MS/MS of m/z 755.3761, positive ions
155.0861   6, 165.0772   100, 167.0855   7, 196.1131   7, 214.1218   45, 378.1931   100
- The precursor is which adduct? [2M+H]+
- What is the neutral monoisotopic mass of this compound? 377.1852
- What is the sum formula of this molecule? C21H23N5O2
- Elucidated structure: O=C(NCc1nnc2n1CCC2)N1CC(OCc2cccc3ccccc23)C1
- Library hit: 3-[(naphthalen-1-yl)methoxy]-N-({5H,6H,7H-pyrrolo[2,1-c][1,2,4]triazol-3-yl}methyl)azetidine-1-carboxamide
- MS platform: Bruker timsTOF Pro 2
- Which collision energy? 40 eV
- CCS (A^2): 261.2
